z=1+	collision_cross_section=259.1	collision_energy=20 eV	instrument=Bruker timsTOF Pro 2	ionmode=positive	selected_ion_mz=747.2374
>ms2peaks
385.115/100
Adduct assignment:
[2M+Na]+
Deduce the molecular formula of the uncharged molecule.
C19H17F3N2O2
